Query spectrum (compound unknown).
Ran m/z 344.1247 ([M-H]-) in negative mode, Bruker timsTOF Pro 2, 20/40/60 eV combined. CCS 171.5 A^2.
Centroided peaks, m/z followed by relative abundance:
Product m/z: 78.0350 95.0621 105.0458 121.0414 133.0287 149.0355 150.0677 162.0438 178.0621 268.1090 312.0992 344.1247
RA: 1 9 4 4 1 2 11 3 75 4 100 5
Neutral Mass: 345.1325
Formula: C17H19N3O5
Rdbe: 10
Groups: ester; amide; phenol; methoxy; benzene ring
Smiles: COC(=O)c1[nH]c(C)cc1NC(=O)CNC(=O)Cc1ccc(O)cc1
